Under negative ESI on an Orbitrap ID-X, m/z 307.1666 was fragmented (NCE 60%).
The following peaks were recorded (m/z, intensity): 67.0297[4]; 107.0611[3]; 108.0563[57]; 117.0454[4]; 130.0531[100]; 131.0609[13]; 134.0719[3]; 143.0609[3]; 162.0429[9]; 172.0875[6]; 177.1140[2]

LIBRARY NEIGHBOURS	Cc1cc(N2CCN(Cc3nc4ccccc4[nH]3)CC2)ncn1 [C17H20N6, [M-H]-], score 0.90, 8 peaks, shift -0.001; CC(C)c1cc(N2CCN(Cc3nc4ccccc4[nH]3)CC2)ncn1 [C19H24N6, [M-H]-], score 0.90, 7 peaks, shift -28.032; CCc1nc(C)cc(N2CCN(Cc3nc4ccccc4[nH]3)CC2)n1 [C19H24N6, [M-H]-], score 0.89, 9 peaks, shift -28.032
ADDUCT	[M-H]-
NEUTRAL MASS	308.1749
FORMULA	C17H20N6
FRAGMENTS	172.0875 C10H10N3-, 131.0609 C8H7N2-, 130.0531 C8H6N2-, 117.0454 C7H5N2-, 108.0563 C5H6N3-
SMILES	Cc1nccc(N2CCN(Cc3nc4ccccc4[nH]3)CC2)n1
